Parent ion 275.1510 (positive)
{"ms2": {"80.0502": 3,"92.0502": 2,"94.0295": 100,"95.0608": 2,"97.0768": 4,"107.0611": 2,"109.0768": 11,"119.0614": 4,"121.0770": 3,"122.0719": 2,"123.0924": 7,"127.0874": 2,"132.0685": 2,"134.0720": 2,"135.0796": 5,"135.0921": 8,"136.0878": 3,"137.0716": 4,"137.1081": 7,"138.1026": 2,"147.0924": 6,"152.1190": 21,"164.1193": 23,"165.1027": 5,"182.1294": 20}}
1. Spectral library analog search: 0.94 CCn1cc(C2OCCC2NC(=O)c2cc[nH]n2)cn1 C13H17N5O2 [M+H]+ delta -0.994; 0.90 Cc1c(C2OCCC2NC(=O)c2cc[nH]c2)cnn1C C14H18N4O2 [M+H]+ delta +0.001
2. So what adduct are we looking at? [M+H]+
3. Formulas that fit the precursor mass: C6H20ClFN8O (+1.7 ppm), C14H18N4O2 (+2.7 ppm), C14H26OS2 (+4.4 ppm), C9H18F4N4O (+7.5 ppm), C11H22N4O2S (-9.6 ppm); 13 CHNOPSFCl formulas within 10 ppm
4. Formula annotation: C14H18N4O2
5. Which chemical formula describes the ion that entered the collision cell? C14H19N4O2+
6. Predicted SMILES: c1(C(=O)NC2CCOC2c2cnn(CC)c2)cc[nH]c1
7. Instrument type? Bruker timsTOF Pro 2
8. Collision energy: 40 eV
9. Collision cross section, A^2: 166.7
